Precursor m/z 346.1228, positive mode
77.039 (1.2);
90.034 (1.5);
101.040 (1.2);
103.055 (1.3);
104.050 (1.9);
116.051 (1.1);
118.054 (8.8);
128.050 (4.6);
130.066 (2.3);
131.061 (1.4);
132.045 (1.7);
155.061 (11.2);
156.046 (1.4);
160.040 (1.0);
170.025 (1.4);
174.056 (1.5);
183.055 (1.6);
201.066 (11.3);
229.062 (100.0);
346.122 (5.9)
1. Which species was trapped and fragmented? [M+H]+
2. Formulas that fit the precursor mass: C13H22ClF2NO5 (+0.2 ppm), C17H19N3O3S (+2.4 ppm), C15H21F2N3S2 (+3.0 ppm), C9H17F6N3O4 (+9.3 ppm); 72 CHNOPSFCl formulas within 10 ppm
3. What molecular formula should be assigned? C17H19N3O3S
4. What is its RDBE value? 10
5. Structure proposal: Cc1c(C(=O)O)cnn1-c1ccc(C(=O)N2CCSC(C)C2)cc1
6. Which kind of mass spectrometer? Bruker timsTOF Pro 2
7. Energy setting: 20/40/60 eV combined
8. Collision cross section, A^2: 188.6
